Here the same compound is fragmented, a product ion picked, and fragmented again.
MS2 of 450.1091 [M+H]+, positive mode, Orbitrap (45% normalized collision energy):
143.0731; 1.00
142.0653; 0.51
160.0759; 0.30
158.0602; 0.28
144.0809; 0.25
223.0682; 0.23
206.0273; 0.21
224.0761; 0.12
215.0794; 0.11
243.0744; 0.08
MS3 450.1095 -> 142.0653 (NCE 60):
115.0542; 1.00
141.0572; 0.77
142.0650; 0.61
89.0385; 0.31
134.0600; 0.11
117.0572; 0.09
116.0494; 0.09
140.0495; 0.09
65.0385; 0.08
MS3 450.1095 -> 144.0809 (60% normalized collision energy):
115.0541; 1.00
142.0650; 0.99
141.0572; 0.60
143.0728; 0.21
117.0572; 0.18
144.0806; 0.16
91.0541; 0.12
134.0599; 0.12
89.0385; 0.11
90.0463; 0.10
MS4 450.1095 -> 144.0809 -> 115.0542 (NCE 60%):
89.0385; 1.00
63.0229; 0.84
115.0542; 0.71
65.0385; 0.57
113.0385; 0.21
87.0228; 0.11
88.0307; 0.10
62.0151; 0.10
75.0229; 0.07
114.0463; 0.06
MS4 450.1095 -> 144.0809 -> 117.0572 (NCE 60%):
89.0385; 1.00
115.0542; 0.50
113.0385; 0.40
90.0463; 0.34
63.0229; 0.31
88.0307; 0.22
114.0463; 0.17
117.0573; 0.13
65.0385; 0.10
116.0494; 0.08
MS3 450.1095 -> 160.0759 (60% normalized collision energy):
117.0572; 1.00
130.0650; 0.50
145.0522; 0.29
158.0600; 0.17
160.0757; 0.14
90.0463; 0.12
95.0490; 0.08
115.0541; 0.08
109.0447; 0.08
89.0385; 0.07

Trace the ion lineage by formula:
C21H19F3N3O3S+ -(C11H11F3N2O3S)-> C10H8N+
C21H19F3N3O3S+ -(C11H9F3N2O3S)-> C10H10N+ -(CH3N)-> C9H7+
C21H19F3N3O3S+ -(C11H9F3N2O3S)-> C10H10N+ -(C2H3)-> C8H7N+
C21H19F3N3O3S+ -(C11H9F3N2O2S)-> C10H10NO+
{"formula": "C21H18F3N3O3S", "smiles": "Cc1ccc2ncccc2c1S(=O)(=O)N1CCNC(=O)C1c1ccc(C(F)(F)F)cc1"}
